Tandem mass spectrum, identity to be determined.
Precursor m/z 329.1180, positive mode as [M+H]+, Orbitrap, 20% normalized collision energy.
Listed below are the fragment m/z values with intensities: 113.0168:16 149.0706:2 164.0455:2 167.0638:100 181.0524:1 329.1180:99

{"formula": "C15H16N6OS", "smiles": "O=C(NC1CCN(c2nccs2)CC1)c1ccc2[nH]cnc2n1"}
